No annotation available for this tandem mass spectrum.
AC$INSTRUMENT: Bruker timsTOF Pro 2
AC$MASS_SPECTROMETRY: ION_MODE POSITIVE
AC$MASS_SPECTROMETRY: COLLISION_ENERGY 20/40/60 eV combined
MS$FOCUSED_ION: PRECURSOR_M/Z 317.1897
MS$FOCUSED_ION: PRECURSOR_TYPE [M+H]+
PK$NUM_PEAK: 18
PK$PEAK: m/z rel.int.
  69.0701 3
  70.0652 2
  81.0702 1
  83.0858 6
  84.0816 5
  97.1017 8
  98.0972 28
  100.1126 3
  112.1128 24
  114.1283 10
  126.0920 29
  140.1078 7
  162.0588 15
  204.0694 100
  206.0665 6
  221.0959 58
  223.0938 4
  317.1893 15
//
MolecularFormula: C15H28N2O3S
What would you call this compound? N-(4-methylcyclohexyl)-2-(3-methylpiperidin-1-yl)-2-oxoethane-1-sulfonamide
SMILES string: CC1CCC(NS(=O)(=O)CC(=O)N2CCCC(C)C2)CC1
